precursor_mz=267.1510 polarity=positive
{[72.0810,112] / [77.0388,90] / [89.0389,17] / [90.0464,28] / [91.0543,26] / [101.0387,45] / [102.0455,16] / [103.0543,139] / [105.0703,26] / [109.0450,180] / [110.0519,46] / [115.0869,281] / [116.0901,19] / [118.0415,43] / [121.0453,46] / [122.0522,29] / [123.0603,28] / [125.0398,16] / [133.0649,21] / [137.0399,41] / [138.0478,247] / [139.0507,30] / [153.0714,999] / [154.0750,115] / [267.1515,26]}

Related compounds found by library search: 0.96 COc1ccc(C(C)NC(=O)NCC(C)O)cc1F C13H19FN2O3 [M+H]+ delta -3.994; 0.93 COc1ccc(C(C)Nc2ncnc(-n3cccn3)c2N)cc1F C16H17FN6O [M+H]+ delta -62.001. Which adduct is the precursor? [M+H]+. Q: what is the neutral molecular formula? C14H19FN2O2. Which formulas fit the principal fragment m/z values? 153.0714 C9H10FO+, 138.0478 C8H7FO+, 121.0453 C8H6F+, 115.0869 C5H11N2O+, 109.0450 C7H6F+, 103.0543 C8H7+, 77.0388 C6H5+, 72.0810 C4H10N+. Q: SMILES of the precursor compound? C=C(C)CNC(=O)NC(C)c1ccc(OC)c(F)c1. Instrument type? Bruker timsTOF Pro 2. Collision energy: stepped 20/40/60 eV. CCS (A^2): 161.4.
